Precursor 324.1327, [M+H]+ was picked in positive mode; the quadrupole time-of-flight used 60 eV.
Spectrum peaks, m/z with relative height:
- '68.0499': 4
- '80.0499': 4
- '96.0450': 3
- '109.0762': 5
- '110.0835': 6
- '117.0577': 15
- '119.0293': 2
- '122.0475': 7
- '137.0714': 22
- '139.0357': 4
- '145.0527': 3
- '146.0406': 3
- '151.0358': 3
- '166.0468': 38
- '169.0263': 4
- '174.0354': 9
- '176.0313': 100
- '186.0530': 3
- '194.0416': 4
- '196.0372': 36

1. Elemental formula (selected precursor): C16H17F3N3O+
2. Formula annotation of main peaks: 196.0372 C10H5F3N+, 174.0354 C10H5FNO+, 166.0468 C9H6F2N+, 137.0714 C7H9N2O+, 122.0475 C6H6N2O+, 117.0577 C8H7N+, 110.0835 C6H10N2+, 109.0762 C6H9N2+
3. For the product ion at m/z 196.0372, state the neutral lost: C6H12N2O
4. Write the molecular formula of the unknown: C16H16F3N3O
5. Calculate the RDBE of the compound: 9
6. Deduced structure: Cc1nn(C)c(C)c1C(=O)N1CCc2c1cccc2C(F)(F)F
